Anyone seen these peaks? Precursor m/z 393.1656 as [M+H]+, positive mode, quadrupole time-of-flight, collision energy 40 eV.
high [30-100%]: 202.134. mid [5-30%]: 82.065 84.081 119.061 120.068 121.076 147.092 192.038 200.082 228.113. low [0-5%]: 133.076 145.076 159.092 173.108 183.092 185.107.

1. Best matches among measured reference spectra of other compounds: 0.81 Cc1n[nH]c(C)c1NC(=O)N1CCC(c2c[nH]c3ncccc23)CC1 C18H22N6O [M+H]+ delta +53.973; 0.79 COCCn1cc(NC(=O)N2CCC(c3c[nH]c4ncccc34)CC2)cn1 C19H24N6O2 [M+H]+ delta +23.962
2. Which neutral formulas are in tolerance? C12H27ClF2N6O2S (+2.7 ppm), C18H19F3N6O (+2.8 ppm), C16H25FN2O8 (-3.0 ppm); 129 CHNOPSFCl formulas within 10 ppm
3. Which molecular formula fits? C18H19F3N6O
4. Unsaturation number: 11
5. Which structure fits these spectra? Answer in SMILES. O=C(Nc1cnn(CC(F)(F)F)c1)N1CCC(c2c[nH]c3ncccc23)CC1
